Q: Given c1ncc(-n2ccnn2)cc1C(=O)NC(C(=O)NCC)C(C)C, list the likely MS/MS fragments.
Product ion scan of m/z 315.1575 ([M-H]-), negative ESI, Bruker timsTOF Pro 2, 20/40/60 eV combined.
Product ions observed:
ABUNDANT (> 30 %): m/z 126.044 169.099 [C8H13N2O2-] 287.152 315.158 [C15H19N6O2-]
LESS ABUNDANT (5–30 %): m/z 115.030 116.038 117.046 145.052 [C7H5N4-]
LOW ABUNDANCE (≤ 5 %): m/z 97.005 141.103 [C7H13N2O-] 142.041 270.101 [C13H12N5O2-]
